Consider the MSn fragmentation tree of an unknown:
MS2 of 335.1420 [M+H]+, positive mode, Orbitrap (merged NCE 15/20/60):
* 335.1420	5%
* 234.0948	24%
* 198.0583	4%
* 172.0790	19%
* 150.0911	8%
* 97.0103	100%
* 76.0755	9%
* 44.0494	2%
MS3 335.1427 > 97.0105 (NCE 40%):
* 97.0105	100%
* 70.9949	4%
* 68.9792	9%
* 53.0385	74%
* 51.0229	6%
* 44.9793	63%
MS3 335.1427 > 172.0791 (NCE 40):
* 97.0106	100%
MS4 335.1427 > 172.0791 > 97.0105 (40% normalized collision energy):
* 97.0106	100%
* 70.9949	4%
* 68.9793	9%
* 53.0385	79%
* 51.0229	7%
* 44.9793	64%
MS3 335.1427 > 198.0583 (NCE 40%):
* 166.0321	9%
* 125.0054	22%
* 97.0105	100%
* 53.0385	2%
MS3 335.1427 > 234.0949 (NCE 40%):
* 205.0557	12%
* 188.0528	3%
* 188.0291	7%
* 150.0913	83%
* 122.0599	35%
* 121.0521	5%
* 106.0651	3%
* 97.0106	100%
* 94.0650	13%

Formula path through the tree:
C17H23N2O3S+ -(C12H18N2O3)-> C5H5S+
C17H23N2O3S+ -(C9H9NO2)-> C8H14NOS+ -(C3H9NO)-> C5H5S+
C17H23N2O3S+ -(C8H11NO)-> C9H12NO2S+
- Empirical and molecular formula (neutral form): C17H22N2O3S
- Structure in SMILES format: CCOc1ccccc1NC(=O)N(CCOC)Cc1ccsc1
